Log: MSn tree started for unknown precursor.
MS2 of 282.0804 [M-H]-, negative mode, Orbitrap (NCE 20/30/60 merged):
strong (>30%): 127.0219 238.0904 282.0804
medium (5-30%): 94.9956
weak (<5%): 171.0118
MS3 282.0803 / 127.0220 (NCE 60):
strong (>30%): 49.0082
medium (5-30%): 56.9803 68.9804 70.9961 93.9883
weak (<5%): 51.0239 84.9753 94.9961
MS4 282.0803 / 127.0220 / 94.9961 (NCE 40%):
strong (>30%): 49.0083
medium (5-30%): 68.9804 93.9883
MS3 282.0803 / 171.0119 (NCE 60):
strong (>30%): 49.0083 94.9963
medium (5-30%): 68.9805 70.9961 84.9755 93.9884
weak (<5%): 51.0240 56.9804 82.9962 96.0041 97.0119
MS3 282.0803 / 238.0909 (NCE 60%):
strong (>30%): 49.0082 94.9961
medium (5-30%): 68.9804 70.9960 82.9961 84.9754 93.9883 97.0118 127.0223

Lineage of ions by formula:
C13H16NO4S-, minus C7H9NO3 gives C6H7OS-, minus CH4O gives C5H3S-
C13H16NO4S-, minus CO2 gives C12H16NO2S-
{"formula": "C13H17NO4S", "smiles": "COCc1ccsc1C(=O)N1CCCC(C(=O)O)C1"}
